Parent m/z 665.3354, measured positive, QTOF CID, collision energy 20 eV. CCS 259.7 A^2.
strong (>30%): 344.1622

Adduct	[2M+Na]+
Neutral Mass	321.1729
Formula	C21H23NO2
